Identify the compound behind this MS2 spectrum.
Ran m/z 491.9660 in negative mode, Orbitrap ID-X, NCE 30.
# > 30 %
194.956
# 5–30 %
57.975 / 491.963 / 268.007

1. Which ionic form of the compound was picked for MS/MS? [M-H]-
2. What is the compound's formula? C22H12BrN3O4S
3. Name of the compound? Bioymifi
4. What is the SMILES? N=C1SC(=Cc2ccc(-c3ccc4c(c3)C(=O)NC4=O)o2)C(=O)N1c1ccc(Br)cc1
